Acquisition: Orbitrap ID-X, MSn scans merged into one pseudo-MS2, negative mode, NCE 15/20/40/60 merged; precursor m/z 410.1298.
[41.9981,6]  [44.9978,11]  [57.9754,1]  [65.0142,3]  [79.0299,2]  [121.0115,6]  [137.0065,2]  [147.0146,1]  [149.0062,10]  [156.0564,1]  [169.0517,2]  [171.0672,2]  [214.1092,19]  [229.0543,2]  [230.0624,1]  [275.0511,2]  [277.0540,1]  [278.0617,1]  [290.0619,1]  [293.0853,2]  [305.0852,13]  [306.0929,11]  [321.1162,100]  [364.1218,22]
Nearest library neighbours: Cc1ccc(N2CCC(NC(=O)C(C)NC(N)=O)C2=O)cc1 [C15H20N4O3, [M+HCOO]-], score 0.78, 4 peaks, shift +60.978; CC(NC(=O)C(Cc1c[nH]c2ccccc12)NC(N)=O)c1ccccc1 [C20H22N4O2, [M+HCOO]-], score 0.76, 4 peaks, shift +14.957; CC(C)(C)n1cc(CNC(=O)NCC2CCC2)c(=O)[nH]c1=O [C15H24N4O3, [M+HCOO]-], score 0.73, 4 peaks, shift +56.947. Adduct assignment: [M+HCOO]-. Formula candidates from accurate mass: C19H19N5OS (+1.5 ppm), C11H23N7O3S2 (+3.3 ppm), C11H23F4N5S2 (-4.1 ppm), C10H26Cl2FN7S (-4.2 ppm), C13H22Cl2FN7 (+5.0 ppm); 42 CHNOPSFCl formulas within 5 ppm. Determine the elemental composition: C19H19N5OS. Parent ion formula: C20H20N5O3S-. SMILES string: CCc1c(C#N)c(SC(C(N)=O)c2ccccc2)nc(N(C)C)c1C#N.
